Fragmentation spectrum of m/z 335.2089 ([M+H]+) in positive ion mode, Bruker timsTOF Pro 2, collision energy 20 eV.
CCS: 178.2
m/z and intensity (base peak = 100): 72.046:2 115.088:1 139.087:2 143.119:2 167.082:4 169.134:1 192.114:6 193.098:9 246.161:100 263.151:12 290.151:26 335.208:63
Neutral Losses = C2H7N (dimethylamine or ethylamine) to 290.151
Formula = C17H26N4O3
Smiles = CN(C)C(=O)N1CCN(C(=O)c2noc3c2CCCC3)C(C)(C)C1
